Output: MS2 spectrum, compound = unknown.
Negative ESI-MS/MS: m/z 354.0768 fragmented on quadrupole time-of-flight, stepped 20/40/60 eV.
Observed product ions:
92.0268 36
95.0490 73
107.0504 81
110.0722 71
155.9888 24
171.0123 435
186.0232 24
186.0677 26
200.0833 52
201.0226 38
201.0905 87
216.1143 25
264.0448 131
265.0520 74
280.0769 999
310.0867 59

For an [M-H]- ion, the uncharged species has mass 354.0768 + 1.0073 = 355.0841 Da.
Accurate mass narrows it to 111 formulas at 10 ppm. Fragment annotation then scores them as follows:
C14H17N3O6S +0.8 ppm, 100%
C14H15ClFN5O3 -1.9 ppm, 100%
C15H13N7O2S -3.0 ppm, 100%
C15H19ClN3O3P -3.3 ppm, 100%
C14H17N3O6S and C15H13N7O2S explain the fragments about equally well. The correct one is C14H17N3O6S (+0.8 ppm, RDBE 8).
So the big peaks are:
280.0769 C12H14N3O3S-, loss of C2H2O3
264.0448 C11H10N3O3S-, loss of C3H6O3
171.0123 C7H7O3S-, loss of C7H9N3O3
110.0722 C5H8N3-, loss of C9H8O6S
107.0504 C7H7O-, loss of C7H9N3O5S
For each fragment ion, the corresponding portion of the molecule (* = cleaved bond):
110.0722 *Nc1cc(C)n(C)n1
These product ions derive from O=C(O)c1cc(S(=O)(=O)Nc2cc(C)n(C)n2)cc(OC)c1OC, molecular formula C14H17N3O6S.
